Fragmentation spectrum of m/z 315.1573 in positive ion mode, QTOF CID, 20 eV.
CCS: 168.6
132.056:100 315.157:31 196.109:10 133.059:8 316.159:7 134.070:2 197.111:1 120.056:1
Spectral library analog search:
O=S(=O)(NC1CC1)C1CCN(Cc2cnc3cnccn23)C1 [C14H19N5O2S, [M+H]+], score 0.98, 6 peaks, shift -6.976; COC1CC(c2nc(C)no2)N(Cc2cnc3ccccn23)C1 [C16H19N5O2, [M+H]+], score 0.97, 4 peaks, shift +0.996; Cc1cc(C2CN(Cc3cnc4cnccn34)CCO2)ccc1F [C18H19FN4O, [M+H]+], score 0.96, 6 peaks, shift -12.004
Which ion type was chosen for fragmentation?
[M+H]+
Determine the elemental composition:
C15H18N6O2
Molecular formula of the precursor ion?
C15H19N6O2+
What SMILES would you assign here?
N1(Cc2cnc3ncccn23)CC(OC)CC1c1nc(C)no1
Name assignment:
5-[(2R,4R)-1-({imidazo[1,2-a]pyrimidin-3-yl}methyl)-4-methoxypyrrolidin-2-yl]-3-methyl-1,2,4-oxadiazole
